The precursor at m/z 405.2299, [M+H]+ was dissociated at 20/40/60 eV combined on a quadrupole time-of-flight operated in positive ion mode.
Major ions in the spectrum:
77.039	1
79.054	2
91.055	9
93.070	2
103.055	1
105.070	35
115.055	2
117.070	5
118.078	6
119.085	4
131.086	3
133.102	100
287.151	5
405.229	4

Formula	C24H28N4O2
Name	N'-(2-phenylpropan-2-yl)-N-(1-{[4-(propan-2-yl)phenyl]methyl}-1H-pyrazol-5-yl)ethanediamide
Smiles	O=C(NC(C)(C)c1ccccc1)C(=O)Nc1ccnn1Cc1ccc(C(C)C)cc1
